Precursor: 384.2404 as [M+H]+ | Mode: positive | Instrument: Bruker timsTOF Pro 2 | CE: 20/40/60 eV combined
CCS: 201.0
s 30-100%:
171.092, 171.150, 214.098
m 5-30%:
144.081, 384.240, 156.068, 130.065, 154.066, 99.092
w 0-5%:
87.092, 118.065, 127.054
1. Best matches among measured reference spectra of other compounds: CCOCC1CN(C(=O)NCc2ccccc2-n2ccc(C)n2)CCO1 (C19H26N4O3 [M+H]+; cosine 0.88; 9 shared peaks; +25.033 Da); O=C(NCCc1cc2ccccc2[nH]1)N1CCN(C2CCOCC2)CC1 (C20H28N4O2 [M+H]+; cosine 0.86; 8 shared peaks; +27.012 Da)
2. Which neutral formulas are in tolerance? C18H38FNO2S2 (+0.8 ppm), C13H31ClFN9O (+1.9 ppm), C21H29N5O2 (+2.6 ppm), C17H34FNO7 (+3.1 ppm), C18H39ClNO3P (-6.5 ppm); 35 CHNOPSFCl formulas within 10 ppm
3. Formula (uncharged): C21H29N5O2
4. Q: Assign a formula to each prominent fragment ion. 214.098 C12H12N3O+; 171.150 C9H19N2O+; 171.092 C11H11N2+; 156.068 C10H8N2+; 154.066 C11H8N+
5. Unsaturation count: 10
6. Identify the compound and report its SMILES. C1COCCC1N1CCN(C(=O)NCc2ccccc2-n2ccc(C)n2)CC1
